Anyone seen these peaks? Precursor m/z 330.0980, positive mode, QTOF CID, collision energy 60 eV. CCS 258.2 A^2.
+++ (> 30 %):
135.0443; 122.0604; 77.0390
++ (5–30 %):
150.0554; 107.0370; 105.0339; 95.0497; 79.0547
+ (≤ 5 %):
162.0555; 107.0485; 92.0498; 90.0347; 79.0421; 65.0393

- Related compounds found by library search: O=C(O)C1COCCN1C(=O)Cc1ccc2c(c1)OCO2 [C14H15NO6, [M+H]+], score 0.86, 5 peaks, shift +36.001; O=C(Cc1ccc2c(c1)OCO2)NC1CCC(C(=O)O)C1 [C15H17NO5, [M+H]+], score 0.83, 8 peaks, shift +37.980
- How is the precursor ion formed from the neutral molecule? [M+H]+
- exact_mass_neutral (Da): 329.0899
- Candidate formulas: C11H21Cl2N3O4 (-0.6 ppm), C17H15NO6 (+2.4 ppm), C18H16FNO2S (+6.5 ppm); 62 CHNOPSFCl formulas within 10 ppm
- What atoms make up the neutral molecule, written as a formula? C17H15NO6
- Structure, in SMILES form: COc1ccc(NC(=O)Cc2ccc3c(c2)OCO3)c(C(=O)O)c1
